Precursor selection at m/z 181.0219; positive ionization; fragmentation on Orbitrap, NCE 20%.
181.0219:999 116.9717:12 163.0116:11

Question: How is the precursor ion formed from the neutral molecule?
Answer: [M+H]+
Question: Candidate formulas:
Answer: C5H3F3N2O2 (-0.2 ppm), C10H6ClF (+2.3 ppm), C6H7F2O2P (-3.0 ppm), C7H7ClF2O (-4.0 ppm)
Question: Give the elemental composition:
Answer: C5H3F3N2O2
Question: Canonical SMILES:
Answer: c1(C(=O)O)nc[nH]c1C(F)(F)F
